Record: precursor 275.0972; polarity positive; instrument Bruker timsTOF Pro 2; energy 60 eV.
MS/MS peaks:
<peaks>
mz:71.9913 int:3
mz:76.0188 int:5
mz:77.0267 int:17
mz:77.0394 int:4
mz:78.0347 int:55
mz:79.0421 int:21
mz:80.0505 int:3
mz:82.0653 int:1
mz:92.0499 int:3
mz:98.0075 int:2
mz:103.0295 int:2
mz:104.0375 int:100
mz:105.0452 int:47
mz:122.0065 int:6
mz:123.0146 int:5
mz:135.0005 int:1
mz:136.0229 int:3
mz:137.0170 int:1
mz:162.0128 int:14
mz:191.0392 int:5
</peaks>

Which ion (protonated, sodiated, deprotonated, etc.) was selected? [M+H]+
Molecular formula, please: C13H14N4OS
Report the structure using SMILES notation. c1ccc(-c2nnc(N3CC4(CCOC4)C3)s2)nc1
